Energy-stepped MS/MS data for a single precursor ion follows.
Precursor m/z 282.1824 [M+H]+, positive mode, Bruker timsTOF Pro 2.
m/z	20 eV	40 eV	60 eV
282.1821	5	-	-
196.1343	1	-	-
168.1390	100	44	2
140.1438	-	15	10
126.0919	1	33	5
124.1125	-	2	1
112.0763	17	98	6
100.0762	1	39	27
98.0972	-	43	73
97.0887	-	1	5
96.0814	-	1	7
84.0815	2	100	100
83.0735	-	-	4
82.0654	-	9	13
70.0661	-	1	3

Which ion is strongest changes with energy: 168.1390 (C10H18NO+) at the low end, 84.0815 (C5H10N+) at the high end.
{"fragments": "168.1390 C10H18NO+, 140.1438 C9H18N+, 126.0919 C7H12NO+, 112.0763 C6H10NO+, 100.0762 C5H10NO+, 98.0972 C6H12N+, 84.0815 C5H10N+, 82.0654 C5H8N+", "formula": "C14H23N3O3", "smiles": "COCc1noc(C(CC(C)C)N2CCCCC2=O)n1"}
